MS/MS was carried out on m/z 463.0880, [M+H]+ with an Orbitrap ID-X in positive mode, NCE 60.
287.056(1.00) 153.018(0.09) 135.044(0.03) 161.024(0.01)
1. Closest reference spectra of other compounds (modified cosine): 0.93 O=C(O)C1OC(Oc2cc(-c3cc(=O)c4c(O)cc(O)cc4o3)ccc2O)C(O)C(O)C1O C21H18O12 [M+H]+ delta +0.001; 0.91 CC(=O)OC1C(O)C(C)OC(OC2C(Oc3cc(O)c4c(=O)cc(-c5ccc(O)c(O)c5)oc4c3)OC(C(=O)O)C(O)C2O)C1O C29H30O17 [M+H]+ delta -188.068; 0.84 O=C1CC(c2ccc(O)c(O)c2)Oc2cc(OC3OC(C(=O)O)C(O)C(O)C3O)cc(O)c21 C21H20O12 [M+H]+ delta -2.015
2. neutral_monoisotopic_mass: 462.0798
3. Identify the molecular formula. C21H18O12
4. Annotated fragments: 287.056 C15H11O6+; 153.018 C7H5O4+
5. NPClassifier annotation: Shikimates and Phenylpropanoids; Flavonoids
6. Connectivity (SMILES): O=C(O)C1OC(Oc2cc(O)c3c(=O)cc(-c4ccc(O)c(O)c4)oc3c2)C(O)C(O)C1O
7. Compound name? Luteolin-7-glucuronide
